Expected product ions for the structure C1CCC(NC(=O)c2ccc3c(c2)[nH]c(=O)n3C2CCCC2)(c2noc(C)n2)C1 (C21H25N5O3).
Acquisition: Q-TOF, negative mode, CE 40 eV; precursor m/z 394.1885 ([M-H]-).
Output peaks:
No.;Ion m/z;height [%]
1;310.156;100
2;242.094;63
3;83.025;14
4;241.086;8
5;282.161;6
6;133.041;5
7;201.103;3
Collision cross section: 211.3
